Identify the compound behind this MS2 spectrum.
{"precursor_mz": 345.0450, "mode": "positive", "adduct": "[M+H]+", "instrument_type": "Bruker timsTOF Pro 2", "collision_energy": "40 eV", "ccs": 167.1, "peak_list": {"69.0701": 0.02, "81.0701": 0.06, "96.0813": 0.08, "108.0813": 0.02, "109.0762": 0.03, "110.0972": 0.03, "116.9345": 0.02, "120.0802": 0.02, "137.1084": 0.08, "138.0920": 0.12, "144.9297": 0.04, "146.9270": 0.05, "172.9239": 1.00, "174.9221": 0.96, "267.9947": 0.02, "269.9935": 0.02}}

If [M+H]+ is correct, the neutral compound is 345.0450 - 1.0073 = 344.0377 Da.
The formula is C13H17BrN2O4 (+1.6 ppm, RDBE 6).
Sub-formulas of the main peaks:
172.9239 C5H2BrO2+, loss of C8H16N2O2
138.0920 C8H12NO+, loss of C5H6BrNO3
137.1084 C8H13N2+, loss of C5H5BrO4
96.0813 C6H10N+, loss of C7H8BrNO4
81.0701 C6H9+, loss of C7H9BrN2O4
Assigned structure CNC(=O)CC1(O)CCCN(C(=O)c2coc(Br)c2)C1; molecular formula C13H17BrN2O4.
